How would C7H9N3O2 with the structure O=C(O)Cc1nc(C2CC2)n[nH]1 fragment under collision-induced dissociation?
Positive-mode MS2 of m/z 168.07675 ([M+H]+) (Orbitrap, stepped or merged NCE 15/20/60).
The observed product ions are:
LARGE, > 30 % | 68.04961 140.08183 168.07694
MEDIUM, 5–30 % | 55.02922 122.07121
